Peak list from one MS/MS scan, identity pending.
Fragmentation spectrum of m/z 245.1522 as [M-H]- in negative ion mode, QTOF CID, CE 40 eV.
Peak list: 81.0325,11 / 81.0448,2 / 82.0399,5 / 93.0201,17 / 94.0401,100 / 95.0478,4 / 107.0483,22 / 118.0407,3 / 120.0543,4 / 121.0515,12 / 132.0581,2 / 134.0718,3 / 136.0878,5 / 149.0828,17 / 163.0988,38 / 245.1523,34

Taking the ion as [M-H]-, the neutral mass is 245.1522 + 1.0073 = 246.1595 Da.
For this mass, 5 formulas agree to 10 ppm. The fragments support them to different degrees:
C14H21F3 -0.2 ppm, 0%
C12H18N6 +0.7 ppm, 97%
C9H19FN6O -3.9 ppm, 62%
C11H22N2O4 +6.2 ppm, 39%
C11H23ClN4 -6.7 ppm, 10%
Fragment-based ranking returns C12H18N6; error = +0.7 ppm, RDBE = 7.
Subformula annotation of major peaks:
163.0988 C8H11N4-, loss of C4H6N2
149.0828 C7H9N4-, loss of C5H8N2
136.0878 C7H10N3-, loss of C5H7N3
121.0515 C5H5N4-, loss of C7H12N2
107.0483 C5H5N3-, loss of C7H12N3
94.0401 C4H4N3-, loss of C8H13N3
93.0201 C3HN4-, loss of C9H16N2
82.0399 C3H4N3-, loss of C9H13N3
81.0325 C3H3N3-, loss of C9H14N3
With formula C12H18N6, the structure that explains the spectrum is Cn1nccc1CN1CCCCC1c1nc[nH]n1.
